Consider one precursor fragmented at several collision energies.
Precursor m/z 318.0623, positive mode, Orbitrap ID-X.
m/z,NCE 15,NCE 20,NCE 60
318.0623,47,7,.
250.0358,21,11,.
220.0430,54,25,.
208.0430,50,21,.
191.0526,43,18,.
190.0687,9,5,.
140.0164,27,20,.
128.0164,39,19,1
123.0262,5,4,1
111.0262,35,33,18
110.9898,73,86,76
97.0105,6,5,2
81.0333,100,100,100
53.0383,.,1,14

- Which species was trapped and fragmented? [M+H]+
- What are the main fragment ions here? 250.0358 C12H12NOS2+; 220.0430 C11H10NO2S+; 208.0430 C10H10NO2S+; 191.0526 C11H11OS+; 140.0164 C6H6NOS+; 128.0164 C5H6NOS+; 111.0262 C6H7S+; 110.9898 C5H3OS+
- What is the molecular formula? C16H15NO2S2
- Suggested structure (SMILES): O=C(c1cccs1)N(CCc1cccs1)Cc1ccoc1
